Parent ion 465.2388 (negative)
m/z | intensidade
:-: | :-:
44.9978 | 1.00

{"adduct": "[M+HCOO]-", "candidate_formulas": "C13H35Cl2FN10 (-0.3 ppm), C21H41ClN2S2 (+1.5 ppm), C26H32N2O3 (-1.7 ppm), C15H34F2N4O7 (+2.5 ppm), C19H38ClN4O2P (-3.6 ppm); 34 CHNOPSFCl formulas within 5 ppm", "formula": "C26H32N2O3", "smiles": "O=C(C1CC2CCCCC2N1C(=O)c1ccc2ccccc2c1)N1CCCC(O)CC1", "instrument": "Orbitrap ID-X", "collision_energy": "20% (normalized)"}
